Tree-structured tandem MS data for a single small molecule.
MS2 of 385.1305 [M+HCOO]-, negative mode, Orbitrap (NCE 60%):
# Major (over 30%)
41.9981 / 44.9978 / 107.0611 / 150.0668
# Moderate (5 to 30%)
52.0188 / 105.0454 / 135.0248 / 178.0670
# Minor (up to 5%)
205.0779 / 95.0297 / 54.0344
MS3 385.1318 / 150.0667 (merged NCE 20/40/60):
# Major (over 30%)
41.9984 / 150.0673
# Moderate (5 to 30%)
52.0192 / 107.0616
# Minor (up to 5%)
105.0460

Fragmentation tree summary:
C19H18FN4O4-, minus C12H10FNO3 gives C7H8N3O-
Formula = C18H17FN4O2
Smiles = O=C(NCCc1coc(-c2ccc(F)cc2)n1)c1n[nH]c2c1CCC2
